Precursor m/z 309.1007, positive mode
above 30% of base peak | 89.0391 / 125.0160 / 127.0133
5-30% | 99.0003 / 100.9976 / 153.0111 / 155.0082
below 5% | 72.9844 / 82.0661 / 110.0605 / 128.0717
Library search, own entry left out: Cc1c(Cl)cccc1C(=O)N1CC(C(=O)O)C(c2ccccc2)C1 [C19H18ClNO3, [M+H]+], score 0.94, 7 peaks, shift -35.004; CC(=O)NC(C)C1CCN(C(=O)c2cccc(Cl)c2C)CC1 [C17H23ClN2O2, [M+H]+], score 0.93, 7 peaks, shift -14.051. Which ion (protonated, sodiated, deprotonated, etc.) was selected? [M+H]+. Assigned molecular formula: C15H17ClN2O3. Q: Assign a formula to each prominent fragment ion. 153.0111 C8H6ClO+, 125.0160 C7H6Cl+, 89.0391 C7H5+. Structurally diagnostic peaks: 125.0160 = chlorobenzyl. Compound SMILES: Cc1ccc(C(=O)N2CC3(CC(O)CNC3=O)C2)cc1Cl. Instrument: Bruker timsTOF Pro 2. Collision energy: 60 eV. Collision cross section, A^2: 171.1.
